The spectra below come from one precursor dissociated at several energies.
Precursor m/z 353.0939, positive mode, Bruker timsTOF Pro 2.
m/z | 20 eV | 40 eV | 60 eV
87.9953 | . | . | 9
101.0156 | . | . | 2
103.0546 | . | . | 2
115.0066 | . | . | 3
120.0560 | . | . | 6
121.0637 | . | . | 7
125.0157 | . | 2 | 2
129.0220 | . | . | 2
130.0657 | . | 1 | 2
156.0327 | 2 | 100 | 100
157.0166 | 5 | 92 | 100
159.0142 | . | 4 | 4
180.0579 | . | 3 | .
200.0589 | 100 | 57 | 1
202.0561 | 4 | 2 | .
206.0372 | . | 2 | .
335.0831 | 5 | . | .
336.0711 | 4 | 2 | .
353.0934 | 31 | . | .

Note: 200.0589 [C8H11ClN3O+] is the top peak at low CE, replaced by 157.0166 [C6H6ClN2O+] once the energy is high.
{"adduct": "[M+H]+", "fragments": "200.0589 C8H11ClN3O+, 157.0166 C6H6ClN2O+, 156.0327 C6H7ClN3+", "formula": "C16H18Cl2N4O", "smiles": "Cc1c(Cl)c(C(=O)N2CCNCC2c2cccc(Cl)c2)nn1C"}
